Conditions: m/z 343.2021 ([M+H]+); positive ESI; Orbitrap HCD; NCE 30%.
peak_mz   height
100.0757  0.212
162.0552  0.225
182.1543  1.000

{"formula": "C20H26N2O3", "class": "Organoheterocyclic compounds > Quinolines and derivatives > Quinolones and derivatives", "groups": "amide, benzene ring, pyridine", "name": "cilostamide", "smiles": "CN(C(=O)CCCOc1ccc2[nH]c(=O)ccc2c1)C1CCCCC1"}
